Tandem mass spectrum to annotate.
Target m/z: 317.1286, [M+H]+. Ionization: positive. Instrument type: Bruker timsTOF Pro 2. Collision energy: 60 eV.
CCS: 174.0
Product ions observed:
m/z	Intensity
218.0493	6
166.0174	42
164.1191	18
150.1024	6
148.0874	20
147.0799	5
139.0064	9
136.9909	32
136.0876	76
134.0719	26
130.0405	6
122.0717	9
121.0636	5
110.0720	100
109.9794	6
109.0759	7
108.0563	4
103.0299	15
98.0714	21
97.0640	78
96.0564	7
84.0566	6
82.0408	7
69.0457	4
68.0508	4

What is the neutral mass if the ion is [M+H]+? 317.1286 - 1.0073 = 316.1213 Da.
51 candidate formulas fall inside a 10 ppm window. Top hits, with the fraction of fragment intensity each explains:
C11H18FN6O2P +0.1 ppm, 100%
C13H16N8S -1.7 ppm, 99%
C12H20N4O4S +2.5 ppm, 99%
C15H17ClN6 +3.2 ppm, 100%
Result: C15H17ClN6 (+3.2 ppm, RDBE 10). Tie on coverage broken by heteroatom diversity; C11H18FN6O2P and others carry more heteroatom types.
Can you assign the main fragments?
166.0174 C7H5ClN3+, loss of C8H13N3
164.1191 C9H14N3+, loss of C6H4ClN3
148.0874 C8H10N3+, loss of C7H8ClN3
136.9909 C6H2ClN2+, loss of C9H16N4
136.0876 C7H10N3+, loss of C8H8ClN3
134.0719 C7H8N3+, loss of C8H10ClN3
110.0720 C5H8N3+, loss of C10H10ClN3
98.0714 C4H8N3+, loss of C11H10ClN3
97.0640 C4H7N3+, loss of C11H11ClN3
Product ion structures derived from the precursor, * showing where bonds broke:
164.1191 *CCC(CC*)Cc1nncn1C
136.9909 *c1ncc(C#N)cc1Cl
110.0720 *C(*)Cc1nncn1C
98.0714 *Cc1nncn1C
Best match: C1CC(Cc2nncn2C)CCN1c1ncc(C#N)cc1Cl [C15H17ClN6]
